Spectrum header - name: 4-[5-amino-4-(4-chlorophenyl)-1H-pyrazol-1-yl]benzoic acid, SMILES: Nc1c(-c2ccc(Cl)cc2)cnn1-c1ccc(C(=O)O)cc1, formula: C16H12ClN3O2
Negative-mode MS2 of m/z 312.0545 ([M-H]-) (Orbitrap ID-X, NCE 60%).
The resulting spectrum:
92.0498 | 2; 116.0369 | 3; 117.0448 | 2; 139.0291 | 7 C9H3N2-; 150.0103 | 31; 175.0054 | 100 C9H4ClN2-; 177.0210 | 11 C9H6ClN2-; 192.0319 | 95 C9H7ClN3-; 214.0415 | 4; 228.0314 | 2; 242.0480 | 5; 268.0625 | 2 C15H11ClN3-
